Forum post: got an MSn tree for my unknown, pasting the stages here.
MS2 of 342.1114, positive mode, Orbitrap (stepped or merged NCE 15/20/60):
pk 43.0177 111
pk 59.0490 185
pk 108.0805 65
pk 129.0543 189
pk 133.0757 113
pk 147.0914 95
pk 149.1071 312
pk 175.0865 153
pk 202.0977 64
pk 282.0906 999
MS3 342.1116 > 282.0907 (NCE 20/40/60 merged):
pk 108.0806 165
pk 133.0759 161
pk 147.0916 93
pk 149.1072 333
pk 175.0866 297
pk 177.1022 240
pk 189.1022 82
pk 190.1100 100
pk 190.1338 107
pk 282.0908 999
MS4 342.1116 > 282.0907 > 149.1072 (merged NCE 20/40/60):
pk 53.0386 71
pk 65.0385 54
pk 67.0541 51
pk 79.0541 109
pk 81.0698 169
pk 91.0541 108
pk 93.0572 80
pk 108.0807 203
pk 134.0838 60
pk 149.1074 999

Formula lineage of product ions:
C14H20N3O5S+ -(C2H4O2)-> C12H16N3O3S+
adduct	[M+H]+
formula	C14H19N3O5S
smiles	CC(=O)OC(C)(C)C(=O)Nc1ccc2c(c1)N(C)S(=O)(=O)N2C
